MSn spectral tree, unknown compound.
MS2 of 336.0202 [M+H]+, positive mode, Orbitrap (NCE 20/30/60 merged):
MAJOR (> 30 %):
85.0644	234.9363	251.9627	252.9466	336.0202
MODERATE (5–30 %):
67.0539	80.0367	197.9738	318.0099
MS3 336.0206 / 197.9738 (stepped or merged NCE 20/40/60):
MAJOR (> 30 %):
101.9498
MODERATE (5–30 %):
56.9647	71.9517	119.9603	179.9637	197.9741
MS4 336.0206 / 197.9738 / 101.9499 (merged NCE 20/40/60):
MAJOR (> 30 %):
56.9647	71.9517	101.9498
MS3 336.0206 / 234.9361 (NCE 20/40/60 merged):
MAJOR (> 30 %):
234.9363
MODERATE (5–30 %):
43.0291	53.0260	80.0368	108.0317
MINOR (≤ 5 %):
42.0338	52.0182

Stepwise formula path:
C10H15IN3O2+, minus C5H11NO gives C5H4IN2O+
{"formula": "C10H14IN3O2", "smiles": "Cn1cc(I)c(C(=O)NCC2CCCO2)n1", "name": "4-iodo-1-methyl-N-(tetrahydro-2-furanylmethyl)-1H-pyrazole-3-carboxamide"}
